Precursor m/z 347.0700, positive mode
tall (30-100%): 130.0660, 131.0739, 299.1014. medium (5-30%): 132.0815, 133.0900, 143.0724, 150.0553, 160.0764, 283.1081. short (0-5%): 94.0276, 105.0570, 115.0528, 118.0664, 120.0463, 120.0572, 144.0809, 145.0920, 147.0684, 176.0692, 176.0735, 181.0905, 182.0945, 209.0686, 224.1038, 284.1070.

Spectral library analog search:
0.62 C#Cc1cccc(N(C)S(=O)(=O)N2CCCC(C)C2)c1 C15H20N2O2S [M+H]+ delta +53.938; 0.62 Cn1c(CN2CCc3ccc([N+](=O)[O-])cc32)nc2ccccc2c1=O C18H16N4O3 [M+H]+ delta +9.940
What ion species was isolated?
[M+H-NH3]+
Candidate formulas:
C16H17N3O5S (+1.0 ppm), C14H19F2N3O2S2 (+1.6 ppm), C11H15ClF5N5O (+2.0 ppm), C19H22ClNS2 (+2.9 ppm); 108 CHNOPSFCl formulas within 10 ppm
Elemental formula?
C16H17N3O5S
What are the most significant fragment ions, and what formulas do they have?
283.1081 C16H15N2O3+, 160.0764 C10H10NO+, 150.0553 C8H8NO2+, 133.0900 C9H11N+, 132.0815 C9H10N+, 131.0739 C9H9N+, 130.0660 C9H8N+, 105.0570 C7H7N+
Resolved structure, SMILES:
c1cc2c(cc1S(N)(=O)=O)CCN2CCOc1ccccc1[N+](=O)[O-]
Which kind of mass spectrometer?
Bruker timsTOF Pro 2
Collision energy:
stepped 20/40/60 eV
Collision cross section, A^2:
170.3
